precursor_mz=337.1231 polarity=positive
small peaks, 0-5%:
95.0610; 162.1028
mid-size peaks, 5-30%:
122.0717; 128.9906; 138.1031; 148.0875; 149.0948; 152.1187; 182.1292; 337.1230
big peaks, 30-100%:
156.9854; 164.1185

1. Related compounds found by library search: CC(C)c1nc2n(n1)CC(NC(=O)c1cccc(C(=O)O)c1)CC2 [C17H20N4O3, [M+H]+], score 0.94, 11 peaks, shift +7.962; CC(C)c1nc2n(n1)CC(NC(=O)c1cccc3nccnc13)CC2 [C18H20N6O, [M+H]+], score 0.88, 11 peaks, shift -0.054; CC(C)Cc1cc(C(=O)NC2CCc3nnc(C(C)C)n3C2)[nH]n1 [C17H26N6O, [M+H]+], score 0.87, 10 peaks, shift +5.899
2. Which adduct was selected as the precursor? [M+H]+
3. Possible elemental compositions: C16H18ClFN4O (+1.5 ppm), C12H23ClF2O6 (+2.1 ppm), C13H22ClFN4OS (-8.5 ppm), C7H19F3N8S2 (+9.5 ppm); 76 CHNOPSFCl formulas within 10 ppm
4. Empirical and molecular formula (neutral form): C16H18ClFN4O
5. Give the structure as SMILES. CC(C)c1nc2n(n1)CC(NC(=O)c1cc(F)cc(Cl)c1)CC2
6. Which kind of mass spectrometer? Bruker timsTOF Pro 2
7. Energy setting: 40 eV
8. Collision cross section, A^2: 183.8
